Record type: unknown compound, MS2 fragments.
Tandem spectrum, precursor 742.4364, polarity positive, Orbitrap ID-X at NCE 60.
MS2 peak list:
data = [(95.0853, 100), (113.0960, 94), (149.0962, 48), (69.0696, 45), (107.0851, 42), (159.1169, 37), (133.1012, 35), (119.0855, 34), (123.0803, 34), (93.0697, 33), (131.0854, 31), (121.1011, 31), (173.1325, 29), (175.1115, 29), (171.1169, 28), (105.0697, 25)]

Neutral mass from [M+NH4]+: 742.4364 - 18.0338 = 724.4026 Da.
There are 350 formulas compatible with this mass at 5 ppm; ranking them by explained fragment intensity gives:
C44H62Cl2O4 +0.1 ppm, 100%
C41H50F2N8O2 +0.1 ppm, 100%
C51H52N2O2 -0.4 ppm, 100%
C38H60O13 -1.1 ppm, 100%
Fragment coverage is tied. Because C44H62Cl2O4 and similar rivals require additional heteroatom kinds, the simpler C38H60O13 is chosen (-1.1 ppm; RDBE 9).
What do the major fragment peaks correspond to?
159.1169 C12H15+, loss of C26H49NO13
149.0962 C10H13O+, loss of C28H51NO12
133.1012 C10H13+, loss of C28H51NO13
123.0803 C8H11O+, loss of C30H53NO12
119.0855 C9H11+, loss of C29H53NO13
113.0960 C7H13O+, loss of C31H51NO12
107.0851 C8H11+, loss of C30H53NO13
95.0853 C7H11+, loss of C31H53NO13
69.0696 C5H9+, loss of C33H55NO13; prenyl cation
Which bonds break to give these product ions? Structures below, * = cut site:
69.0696 *CCC(*)(C)C
Final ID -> CC(=O)OC(C)(C)CCC(=O)C(C)(O)C1C(O)CC2(C)C3CC=C4C(CC(O)C(OC5OC(CO)C(O)C(O)C5O)C4(C)C)C3(C)C(=O)CC12C | C38H60O13
